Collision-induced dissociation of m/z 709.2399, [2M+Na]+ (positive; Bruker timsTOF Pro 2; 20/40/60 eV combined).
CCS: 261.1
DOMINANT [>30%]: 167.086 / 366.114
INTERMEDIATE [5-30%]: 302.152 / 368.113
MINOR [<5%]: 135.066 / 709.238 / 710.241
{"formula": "C19H21NO3S", "fragments": "366.114 C19H21NNaO3S+", "smiles": "O=C(CS(=O)(=O)C(c1ccccc1)c1ccccc1)N1CCCC1", "name": "2-diphenylmethanesulfonyl-1-(pyrrolidin-1-yl)ethan-1-one"}
